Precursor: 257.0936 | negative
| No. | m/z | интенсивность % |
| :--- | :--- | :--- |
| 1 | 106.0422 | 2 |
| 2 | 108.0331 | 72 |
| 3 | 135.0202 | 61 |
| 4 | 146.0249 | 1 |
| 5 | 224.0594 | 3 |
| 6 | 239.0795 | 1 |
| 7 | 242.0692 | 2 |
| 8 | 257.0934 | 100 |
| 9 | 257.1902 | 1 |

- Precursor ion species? [M-H]-
- Which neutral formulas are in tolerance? C6H16ClFN6O2 (+0.6 ppm), C14H14N2O3 (+1.7 ppm), C9H17F3N2OS (-1.9 ppm), C6H19ClN6OS (-8.1 ppm), C14H14F4 (-8.9 ppm); 25 CHNOPSFCl formulas within 10 ppm
- What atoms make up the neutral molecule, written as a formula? C14H14N2O3
- Which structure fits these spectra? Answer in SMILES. COc1ccc(C(=O)Nc2cnccc2O)c(C)c1
- Instrument: Bruker timsTOF Pro 2
- Collision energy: 20/40/60 eV combined
- CCS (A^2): 162.1
